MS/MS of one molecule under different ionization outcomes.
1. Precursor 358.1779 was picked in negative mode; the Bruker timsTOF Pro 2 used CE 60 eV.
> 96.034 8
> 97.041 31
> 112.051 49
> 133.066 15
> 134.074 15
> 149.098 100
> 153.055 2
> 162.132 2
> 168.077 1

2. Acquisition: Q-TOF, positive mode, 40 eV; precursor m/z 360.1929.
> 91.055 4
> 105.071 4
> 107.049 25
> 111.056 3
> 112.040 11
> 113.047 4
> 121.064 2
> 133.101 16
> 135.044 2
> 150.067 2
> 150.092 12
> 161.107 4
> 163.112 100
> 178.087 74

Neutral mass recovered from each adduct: 359.1852 from 358.1779 as [M-H]-; 359.1856 from 360.1929 as [M+H]+.
Empirical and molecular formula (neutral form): C19H25N3O4. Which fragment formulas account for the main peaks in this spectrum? from the [M+H]+ precursor, 178.087 C10H12NO2+, 163.112 C11H15O+, 150.092 C9H12NO+, 133.101 C10H13+, 107.049 C7H7O+. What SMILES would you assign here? Cc1cc(NC(=O)CN(C)C(=O)COc2ccc(C(C)(C)C)cc2)no1.
